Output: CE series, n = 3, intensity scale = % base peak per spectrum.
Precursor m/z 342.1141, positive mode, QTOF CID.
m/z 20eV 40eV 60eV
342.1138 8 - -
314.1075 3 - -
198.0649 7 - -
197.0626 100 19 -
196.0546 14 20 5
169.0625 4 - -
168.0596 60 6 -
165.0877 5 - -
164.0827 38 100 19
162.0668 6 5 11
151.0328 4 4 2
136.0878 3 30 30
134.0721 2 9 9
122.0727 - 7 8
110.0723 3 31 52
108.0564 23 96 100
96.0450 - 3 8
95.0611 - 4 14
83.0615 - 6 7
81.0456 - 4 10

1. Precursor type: [M+H]+
2. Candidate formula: C15H15N7OS
3. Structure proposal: Cn1cc(N2CCC(Sc3nnnn3-c3ccccc3)C2=O)cn1
4. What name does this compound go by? 1-(1-methyl-1H-pyrazol-4-yl)-3-[(1-phenyl-1H-1,2,3,4-tetrazol-5-yl)sulfanyl]pyrrolidin-2-one
